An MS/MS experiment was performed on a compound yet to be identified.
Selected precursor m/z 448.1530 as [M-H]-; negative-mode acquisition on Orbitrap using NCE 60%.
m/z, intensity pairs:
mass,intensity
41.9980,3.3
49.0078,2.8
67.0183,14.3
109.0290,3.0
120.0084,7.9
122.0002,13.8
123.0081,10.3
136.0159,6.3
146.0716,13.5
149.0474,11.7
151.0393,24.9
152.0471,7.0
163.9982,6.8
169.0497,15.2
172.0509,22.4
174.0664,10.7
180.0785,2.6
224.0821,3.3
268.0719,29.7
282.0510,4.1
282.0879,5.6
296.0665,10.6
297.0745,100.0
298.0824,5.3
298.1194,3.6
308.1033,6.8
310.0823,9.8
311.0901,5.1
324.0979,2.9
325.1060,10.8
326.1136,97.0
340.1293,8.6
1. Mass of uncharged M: 449.1621
2. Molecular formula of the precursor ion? C21H26N3O6S-
3. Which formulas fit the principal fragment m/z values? 174.0664 C9H8N3O-, 146.0716 C8H8N3-, 41.9980 CNO-
4. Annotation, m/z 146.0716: C8H8N3-
5. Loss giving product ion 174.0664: C12H18O5S
6. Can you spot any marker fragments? 41.9980 = cyanate
7. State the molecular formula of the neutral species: C21H27N3O6S
8. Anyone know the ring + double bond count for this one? 10
9. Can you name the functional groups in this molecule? amide, aniline nitrogen, sulfonamide, benzene ring
10. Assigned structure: CCOc1c(OCC)cc(C(=O)Nc2ccc3c(c2)N(C)S(=O)(=O)N3C)cc1OCC
